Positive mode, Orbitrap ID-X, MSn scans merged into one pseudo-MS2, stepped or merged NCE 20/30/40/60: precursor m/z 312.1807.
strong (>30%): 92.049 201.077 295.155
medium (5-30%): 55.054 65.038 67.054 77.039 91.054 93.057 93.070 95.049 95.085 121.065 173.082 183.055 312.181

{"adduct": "[M+H]+", "formula": "C17H21N5O", "fragments": "295.155 C17H19N4O+, 201.077 C10H9N4O+, 173.082 C9H9N4+, 121.065 C8H9O+, 95.085 C7H11+, 93.070 C7H9+, 92.049 C6H6N+, 91.054 C7H7+", "groups": "amide; primary amine; pyridine; pyrazole", "smiles": "NC1CC2CC(C(=O)Nc3cnn(Cc4cccnc4)c3)CC12", "name": "rac-(1R,5R,6S)-6-amino-N-{1-[(pyridin-3-yl)methyl]-1H-pyrazol-4-yl}bicyclo[3.2.0]heptane-3-carboxamide"}
